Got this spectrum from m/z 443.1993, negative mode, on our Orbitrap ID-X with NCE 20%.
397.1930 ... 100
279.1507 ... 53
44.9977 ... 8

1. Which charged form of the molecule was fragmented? [M+HCOO]-
2. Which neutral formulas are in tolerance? C18H30F4N2OS (-1.0 ppm), C23H27FN2O3 (+1.3 ppm), C20H34ClF3S (-2.7 ppm); 41 CHNOPSFCl formulas within 5 ppm
3. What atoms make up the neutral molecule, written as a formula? C23H27FN2O3
4. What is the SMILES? CC(O)(CNC(=O)C1CCCN(C(=O)Cc2ccccc2)C1)c1ccc(F)cc1
